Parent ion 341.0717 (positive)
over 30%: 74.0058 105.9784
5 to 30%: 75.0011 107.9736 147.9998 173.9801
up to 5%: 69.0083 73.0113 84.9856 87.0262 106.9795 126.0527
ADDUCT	[M+H]+
NEUTRAL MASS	340.0639
FORMULA	C11H15F3N4OS2
RDBE	5
SMILES	CSc1nsc(NC(=O)N(CCC(F)(F)F)C2CCC2)n1
NAME	3-cyclobutyl-1-[3-(methylsulfanyl)-1,2,4-thiadiazol-5-yl]-3-(3,3,3-trifluoropropyl)urea
INSTRUMENT	Bruker timsTOF Pro 2
COLLISION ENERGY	60 eV
CCS	171.4
